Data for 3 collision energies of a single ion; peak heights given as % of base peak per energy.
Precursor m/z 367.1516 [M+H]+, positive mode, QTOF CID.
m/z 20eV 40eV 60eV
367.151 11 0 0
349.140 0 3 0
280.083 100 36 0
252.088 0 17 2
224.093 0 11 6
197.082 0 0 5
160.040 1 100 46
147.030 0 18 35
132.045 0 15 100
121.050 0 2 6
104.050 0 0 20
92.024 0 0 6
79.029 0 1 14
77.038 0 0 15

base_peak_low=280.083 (C14H10N5O2+); base_peak_high=132.045 (C8H6NO+)
1. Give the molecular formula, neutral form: C18H18N6O3
2. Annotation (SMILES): Cc1ccc(NC(=O)c2nc3ncccn3n2)cc1C(=O)N1CCOCC1
